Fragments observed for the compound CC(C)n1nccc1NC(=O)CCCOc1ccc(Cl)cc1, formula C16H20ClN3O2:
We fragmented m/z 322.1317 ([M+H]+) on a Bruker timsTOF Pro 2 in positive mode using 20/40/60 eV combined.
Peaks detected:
- Abundant: 84.0557 [C3H6N3+] 110.0351 [C4H4N3O+] 152.0824 [C7H10N3O+]
- Less abundant: 69.0336 [C4H5O+] 82.0401 [C3H4N3+] 134.0718 [C7H8N3+] 197.0374 [C10H10ClO2+] 280.0851 [C13H15ClN3O2+] 322.1322 [C16H21ClN3O2+]
- Low abundance: 126.1025 [C6H12N3+] 141.0108 [C7H6ClO+] 179.0265 [C10H8ClO+] 262.0745 [C13H13ClN3O+]
CCS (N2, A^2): 173.6
